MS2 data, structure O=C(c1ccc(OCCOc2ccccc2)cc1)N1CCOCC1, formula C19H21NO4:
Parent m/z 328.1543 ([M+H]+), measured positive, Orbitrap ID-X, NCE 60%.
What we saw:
peak_mz = 121.028 121.064 93.070 95.049 91.054 103.054 70.028 111.044 65.038 77.038
intensity = 1.00 0.36 0.29 0.14 0.11 0.08 0.05 0.04 0.03 0.02
